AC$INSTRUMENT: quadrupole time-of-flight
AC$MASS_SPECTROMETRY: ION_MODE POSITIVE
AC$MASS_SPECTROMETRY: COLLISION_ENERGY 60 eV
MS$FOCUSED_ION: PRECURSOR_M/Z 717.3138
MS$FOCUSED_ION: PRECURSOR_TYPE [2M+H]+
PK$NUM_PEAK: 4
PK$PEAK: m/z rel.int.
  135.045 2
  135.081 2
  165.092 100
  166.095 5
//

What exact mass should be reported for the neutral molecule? 358.1529. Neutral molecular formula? C19H22N2O5. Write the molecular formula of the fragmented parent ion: C38H45N4O10+. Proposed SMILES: COc1ccc(C(C)NC(=O)NCc2ccc3c(c2)OCO3)c(OC)c1.
